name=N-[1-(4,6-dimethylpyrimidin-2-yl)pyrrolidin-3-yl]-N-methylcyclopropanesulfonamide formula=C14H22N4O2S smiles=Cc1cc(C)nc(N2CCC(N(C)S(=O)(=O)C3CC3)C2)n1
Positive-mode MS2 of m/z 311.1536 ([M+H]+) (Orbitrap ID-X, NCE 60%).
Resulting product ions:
intense (> 30 %) at m/z 136.087 137.095 176.118.
moderate (5–30 %) at m/z 70.065 82.065 96.044 108.068 109.076 119.060 124.087 125.071 147.092 148.087 150.103 159.092 161.095 162.103 174.103 191.129.
faint (≤ 5 %) at m/z 107.060.
